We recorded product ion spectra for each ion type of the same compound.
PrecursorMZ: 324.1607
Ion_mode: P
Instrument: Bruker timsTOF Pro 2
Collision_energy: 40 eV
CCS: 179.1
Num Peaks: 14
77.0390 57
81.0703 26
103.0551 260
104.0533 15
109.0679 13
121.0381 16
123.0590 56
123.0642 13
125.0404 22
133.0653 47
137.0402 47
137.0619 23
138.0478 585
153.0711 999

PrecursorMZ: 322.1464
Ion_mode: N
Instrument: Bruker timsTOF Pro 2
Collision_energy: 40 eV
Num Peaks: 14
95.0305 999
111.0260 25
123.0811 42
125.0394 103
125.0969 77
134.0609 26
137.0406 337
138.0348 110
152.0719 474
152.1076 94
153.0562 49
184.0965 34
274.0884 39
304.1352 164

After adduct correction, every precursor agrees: 323.1534 from 324.1607 as [M+H]+, 323.1537 from 322.1464 as [M-H]-.
Q: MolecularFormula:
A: C17H22FNO4
Q: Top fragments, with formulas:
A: from the [M+H]+ precursor, 153.0711 C9H10FO+; 138.0478 C8H7FO+; 133.0653 C9H9O+; 123.0590 C8H8F+; 77.0390 C6H5+
Q: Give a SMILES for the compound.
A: COc1ccc(F)cc1C(C)NC(=O)C1CCC(C(=O)O)CC1
Q: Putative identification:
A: (1r,4r)-4-{[1-(5-fluoro-2-methoxyphenyl)ethyl]carbamoyl}cyclohexane-1-carboxylic acid
